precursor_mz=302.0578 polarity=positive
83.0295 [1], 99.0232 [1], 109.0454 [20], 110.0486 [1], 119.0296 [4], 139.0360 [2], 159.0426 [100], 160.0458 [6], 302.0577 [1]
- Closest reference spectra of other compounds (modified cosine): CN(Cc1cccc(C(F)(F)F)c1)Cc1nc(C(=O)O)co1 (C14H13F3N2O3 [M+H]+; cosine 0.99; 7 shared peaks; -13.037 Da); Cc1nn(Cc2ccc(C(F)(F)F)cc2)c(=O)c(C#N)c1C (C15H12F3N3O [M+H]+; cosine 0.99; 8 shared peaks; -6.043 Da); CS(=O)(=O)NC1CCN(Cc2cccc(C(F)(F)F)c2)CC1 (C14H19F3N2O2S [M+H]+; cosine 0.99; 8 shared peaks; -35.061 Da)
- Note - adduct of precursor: [M+H]+
- Candidate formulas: C12H10F3N3OS (+2.8 ppm), C10H12F4NO3P (+4.8 ppm), C9H14F3N3OS2 (-8.4 ppm); 56 CHNOPSFCl formulas within 10 ppm
- Suggest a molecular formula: C12H10F3N3OS
- Assign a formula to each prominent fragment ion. 159.0426 C8H6F3+; 119.0296 C8H4F+
- Candidate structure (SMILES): CN(Cc1cccc(C(F)(F)F)c1)C(=O)c1cnsn1
- MS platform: Bruker timsTOF Pro 2
- Collision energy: stepped 20/40/60 eV
- CCS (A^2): 161.7
